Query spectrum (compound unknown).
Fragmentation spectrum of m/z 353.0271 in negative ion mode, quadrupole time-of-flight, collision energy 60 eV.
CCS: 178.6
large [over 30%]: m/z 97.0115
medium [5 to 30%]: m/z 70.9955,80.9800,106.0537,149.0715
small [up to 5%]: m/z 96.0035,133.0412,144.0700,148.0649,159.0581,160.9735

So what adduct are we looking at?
[M-H]-
Monoisotopic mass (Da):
354.0344
What's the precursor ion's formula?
C14H13N2O5S2-
Q: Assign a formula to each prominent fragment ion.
149.0715 C8H9N2O-; 97.0115 C5H5S-; 80.9800 C4HS-
Annotate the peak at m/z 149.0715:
C8H9N2O-
Lost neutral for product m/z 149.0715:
C6H4O4S2
Molecular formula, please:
C14H14N2O5S2
Compute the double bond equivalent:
9
Structural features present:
carboxylic acid, amide, aniline nitrogen, sulfonamide, benzene ring, thiophene
Q: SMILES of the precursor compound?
CC(=O)Nc1ccc(NS(=O)(=O)c2cc(C)c(C(=O)O)s2)cc1
